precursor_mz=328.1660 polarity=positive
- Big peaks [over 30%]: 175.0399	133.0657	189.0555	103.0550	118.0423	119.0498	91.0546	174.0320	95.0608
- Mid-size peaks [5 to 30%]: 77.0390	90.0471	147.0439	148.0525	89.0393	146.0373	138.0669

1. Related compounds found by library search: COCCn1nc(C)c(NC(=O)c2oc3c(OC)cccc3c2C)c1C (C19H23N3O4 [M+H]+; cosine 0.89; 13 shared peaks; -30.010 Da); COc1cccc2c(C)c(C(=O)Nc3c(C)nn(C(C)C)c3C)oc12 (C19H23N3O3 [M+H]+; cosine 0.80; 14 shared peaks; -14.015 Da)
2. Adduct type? [M+H]+
3. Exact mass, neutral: 327.1583
4. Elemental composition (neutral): C18H21N3O3
5. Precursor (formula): C18H22N3O3+
6. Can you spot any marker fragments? 77.0390 = phenyl
7. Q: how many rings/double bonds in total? 10
8. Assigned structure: CCn1nc(C)c(NC(=O)c2oc3c(OC)cccc3c2C)c1C
9. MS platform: Bruker timsTOF Pro 2
10. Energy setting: 60 eV
11. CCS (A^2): 187.8
